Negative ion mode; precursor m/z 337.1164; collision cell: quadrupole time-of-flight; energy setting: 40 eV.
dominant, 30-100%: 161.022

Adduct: [M-H]-. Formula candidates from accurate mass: C11H19FN4O7 (-0.3 ppm), C17H17F3N2O2 (-1.6 ppm), C16H22ClF3O2 (-7.0 ppm), C10H20FN6O4P (-9.1 ppm), C12H23F4O4P (-9.9 ppm); 68 CHNOPSFCl formulas within 10 ppm. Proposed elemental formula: C17H17F3N2O2. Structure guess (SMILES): CC(Oc1ccccc1C(F)(F)F)C(=O)NC(C)c1cccnc1.
